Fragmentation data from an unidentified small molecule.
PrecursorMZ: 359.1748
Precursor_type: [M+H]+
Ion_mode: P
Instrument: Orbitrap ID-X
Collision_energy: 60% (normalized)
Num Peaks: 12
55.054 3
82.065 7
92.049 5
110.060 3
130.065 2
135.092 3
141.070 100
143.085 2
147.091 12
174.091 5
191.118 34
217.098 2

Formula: C23H22N2O2
Smiles: O=C(Cc1cccc2ccccc12)Nc1cccc(N2CCCCC2=O)c1
